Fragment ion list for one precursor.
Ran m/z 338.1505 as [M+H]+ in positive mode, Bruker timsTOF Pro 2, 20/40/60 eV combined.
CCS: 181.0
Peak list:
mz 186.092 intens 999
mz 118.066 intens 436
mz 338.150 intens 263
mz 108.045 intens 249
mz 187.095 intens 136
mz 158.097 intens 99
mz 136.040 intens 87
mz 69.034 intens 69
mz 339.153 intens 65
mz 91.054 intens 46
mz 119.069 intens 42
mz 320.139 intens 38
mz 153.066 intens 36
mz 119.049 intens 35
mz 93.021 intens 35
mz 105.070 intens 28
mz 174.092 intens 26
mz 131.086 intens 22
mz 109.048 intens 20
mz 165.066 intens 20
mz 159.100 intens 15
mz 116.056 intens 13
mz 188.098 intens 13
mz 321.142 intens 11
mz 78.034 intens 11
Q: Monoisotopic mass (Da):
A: 337.1426
Q: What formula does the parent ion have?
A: C19H20N3O3+
Q: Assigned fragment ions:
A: 186.092 C12H12NO+; 118.066 C8H8N+; 108.045 C6H6NO+
Q: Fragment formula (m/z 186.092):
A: C12H12NO+
Q: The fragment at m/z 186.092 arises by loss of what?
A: C7H8N2O2
Q: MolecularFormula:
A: C19H19N3O3
Q: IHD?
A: 12
Q: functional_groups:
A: amide; methoxy; benzene ring; pyridine
Q: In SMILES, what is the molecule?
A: COc1ccc(C(=O)NCCc2coc(-c3ccc(C)cc3)n2)nc1
Q: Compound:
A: 5-methoxy-N-{2-[2-(4-methylphenyl)-1,3-oxazol-4-yl]ethyl}pyridine-2-carboxamide
